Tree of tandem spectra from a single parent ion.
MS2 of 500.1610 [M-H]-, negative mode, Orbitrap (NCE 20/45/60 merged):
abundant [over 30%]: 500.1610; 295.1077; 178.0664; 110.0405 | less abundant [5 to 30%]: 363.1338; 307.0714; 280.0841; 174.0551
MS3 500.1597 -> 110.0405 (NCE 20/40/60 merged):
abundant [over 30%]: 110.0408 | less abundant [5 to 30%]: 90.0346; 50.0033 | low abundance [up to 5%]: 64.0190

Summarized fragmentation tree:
C28H23FN3O5- -(C22H18N2O5)-> C6H5FN-
formula	C28H24FN3O5
class	Ethers
smiles	COc1cc2nccc(Oc3ccc(NC(=O)C4(C(=O)Nc5ccc(F)cc5)CC4)cc3)c2cc1OC
name	Cabozantinib
